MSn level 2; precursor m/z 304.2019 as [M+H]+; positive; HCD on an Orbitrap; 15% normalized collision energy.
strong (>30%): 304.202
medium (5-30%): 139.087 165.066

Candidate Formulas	C17H25N3O2 (-0.2 ppm), C10H25N9S (-2.4 ppm), C12H26ClN7 (+2.6 ppm), C14H26FN3O3 (-3.9 ppm), C10H22FN9O (+4.9 ppm); 6 CHNOPSFCl formulas within 5 ppm
Formula	C17H25N3O2
Fragments	165.066 C8H9N2O2+; 139.087 C7H11N2O+
Smiles	O=C(NCc1cnccc1OC)NC1CC1C1CCCCC1
